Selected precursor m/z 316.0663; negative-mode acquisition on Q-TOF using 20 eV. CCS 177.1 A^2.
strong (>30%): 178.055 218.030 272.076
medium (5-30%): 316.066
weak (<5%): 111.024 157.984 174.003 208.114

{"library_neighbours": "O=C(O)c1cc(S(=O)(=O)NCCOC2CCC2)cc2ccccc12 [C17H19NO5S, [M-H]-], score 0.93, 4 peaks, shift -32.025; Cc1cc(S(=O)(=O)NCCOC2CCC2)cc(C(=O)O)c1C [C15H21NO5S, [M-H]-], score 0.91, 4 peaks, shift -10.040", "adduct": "[M-H]-", "formula": "C13H16FNO5S", "fragments": "272.076 C12H15FNO3S-, 218.030 C8H9FNO3S-, 178.055 C6H12NO3S-", "smiles": "O=C(O)c1cc(F)cc(S(=O)(=O)NCCOC2CCC2)c1", "name": "3-[(2-cyclobutoxyethyl)sulfamoyl]-5-fluorobenzoic acid"}
